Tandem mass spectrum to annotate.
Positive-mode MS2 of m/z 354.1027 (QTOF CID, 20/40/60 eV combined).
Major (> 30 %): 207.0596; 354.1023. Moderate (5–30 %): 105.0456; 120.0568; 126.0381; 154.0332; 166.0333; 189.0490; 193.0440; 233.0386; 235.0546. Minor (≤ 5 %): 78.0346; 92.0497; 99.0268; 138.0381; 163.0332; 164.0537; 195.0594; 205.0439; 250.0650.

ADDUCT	[M+H]+
PRECURSOR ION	C17H16N5O2S+
FORMULA	C17H15N5O2S
GROUPS	pyridine; thiophene; pyrimidine
SMILES	n1ccccc1-c1noc(CCc2nc(=O)c3c(C)c(C)sc3[nH]2)n1
